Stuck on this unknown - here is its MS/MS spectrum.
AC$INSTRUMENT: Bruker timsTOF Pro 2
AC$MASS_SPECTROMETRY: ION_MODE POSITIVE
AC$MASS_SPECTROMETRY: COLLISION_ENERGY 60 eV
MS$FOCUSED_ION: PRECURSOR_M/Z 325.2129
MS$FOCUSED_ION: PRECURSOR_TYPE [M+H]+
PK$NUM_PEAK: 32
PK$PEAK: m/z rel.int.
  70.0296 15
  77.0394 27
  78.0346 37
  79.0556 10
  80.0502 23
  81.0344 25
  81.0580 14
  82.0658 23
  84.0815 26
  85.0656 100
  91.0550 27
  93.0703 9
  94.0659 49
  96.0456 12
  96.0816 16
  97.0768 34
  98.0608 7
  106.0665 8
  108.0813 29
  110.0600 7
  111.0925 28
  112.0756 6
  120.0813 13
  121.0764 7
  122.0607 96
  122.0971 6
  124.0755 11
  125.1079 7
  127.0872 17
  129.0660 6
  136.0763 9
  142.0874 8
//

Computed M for [M+H]+: 325.2129 - 1.0073 = 324.2056
The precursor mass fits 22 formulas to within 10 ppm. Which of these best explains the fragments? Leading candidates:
C18H24N6 -1.9 ppm, 76%
C17H28N2O4 +2.2 ppm, 100%
C15H25FN6O -5.4 ppm, 99%
C17H29ClN4 -7.6 ppm, 73%
Result: C17H28N2O4 (+2.2 ppm, RDBE 5). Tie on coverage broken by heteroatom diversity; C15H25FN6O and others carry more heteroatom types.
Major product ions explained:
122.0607 C7H8NO+, loss of C10H21NO3
111.0925 C6H11N2+, loss of C11H18O4
108.0813 C7H10N+, loss of C10H19NO4
97.0768 C5H9N2+, loss of C12H20O4
94.0659 C6H8N+, loss of C11H21NO4
85.0656 C5H9O+, loss of C12H20N2O3
78.0346 C5H4N+, loss of C12H25NO4
Substructure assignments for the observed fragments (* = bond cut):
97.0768 *N1CCN(*)C(C)C1
Identified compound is 2-cyclopropyl-1-[4-(2-cyclopropyl-2-methoxyacetyl)-2-methylpiperazin-1-yl]-2-methoxyethan-1-one; C17H28N2O4; COC(C(=O)N1CCN(C(=O)C(OC)C2CC2)C(C)C1)C1CC1
